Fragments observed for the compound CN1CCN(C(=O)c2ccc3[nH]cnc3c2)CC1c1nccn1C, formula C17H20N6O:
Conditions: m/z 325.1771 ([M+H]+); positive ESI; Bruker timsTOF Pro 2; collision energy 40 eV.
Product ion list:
Mass | 243.1241 | 145.0400 | 117.0451 | 83.0604
RelativeIntensity | 8 | 100 | 5 | 13
CCS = 177.1
